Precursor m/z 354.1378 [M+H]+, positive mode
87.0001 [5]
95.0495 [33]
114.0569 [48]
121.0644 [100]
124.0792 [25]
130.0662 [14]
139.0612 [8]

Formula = C17H23NO5S
Groups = carboxylic acid, sulfonamide, benzene ring, piperidine
Smiles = O=C(O)CC1CCCCN1S(=O)(=O)CCc1ccc2c(c1)CCO2
Instrument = Bruker timsTOF Pro 2
Collision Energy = 60 eV
Ccs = 185.4
